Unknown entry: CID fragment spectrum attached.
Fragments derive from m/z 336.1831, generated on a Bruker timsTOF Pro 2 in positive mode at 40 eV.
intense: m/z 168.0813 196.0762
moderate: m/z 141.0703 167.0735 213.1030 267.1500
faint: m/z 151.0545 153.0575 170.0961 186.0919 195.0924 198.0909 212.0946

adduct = [M+H]+
formula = C19H21N5O
smiles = Cc1nc(-c2ccccc2)ccc1C(=O)NC(C)C(C)n1cncn1
